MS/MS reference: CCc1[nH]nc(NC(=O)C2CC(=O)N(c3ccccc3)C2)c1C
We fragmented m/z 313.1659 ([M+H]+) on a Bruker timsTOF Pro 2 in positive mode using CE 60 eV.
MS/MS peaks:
77.039: 47 / 79.055: 20 / 80.050: 5 / 98.072: 9 / 106.065: 100 / 109.076: 6 / 126.103: 30 / 134.072: 11
138.103: 7 / 147.079: 13 / 162.103: 67 / 180.114: 5
Ion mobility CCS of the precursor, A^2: 177.3
